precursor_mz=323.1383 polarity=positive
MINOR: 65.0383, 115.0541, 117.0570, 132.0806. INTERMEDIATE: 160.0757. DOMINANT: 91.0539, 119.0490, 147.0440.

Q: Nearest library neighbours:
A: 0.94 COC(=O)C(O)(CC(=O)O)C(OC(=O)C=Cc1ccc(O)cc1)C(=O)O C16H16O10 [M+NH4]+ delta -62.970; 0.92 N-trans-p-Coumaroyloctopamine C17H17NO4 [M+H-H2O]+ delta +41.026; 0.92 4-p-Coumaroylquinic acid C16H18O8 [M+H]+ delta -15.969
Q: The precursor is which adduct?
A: [M+H]+
Q: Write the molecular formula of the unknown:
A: C19H18N2O3
Q: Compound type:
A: Organoheterocyclic compounds / Indoles and derivatives
Q: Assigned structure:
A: c1c(O)ccc2[nH]cc(CCNC(=O)C=Cc3ccc(O)cc3)c12
Q: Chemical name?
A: N-(p-Coumaroyl) Serotonin
Q: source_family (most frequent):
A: Asteraceae
Q: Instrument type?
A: Orbitrap ID-X
Q: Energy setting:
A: 60% (normalized)
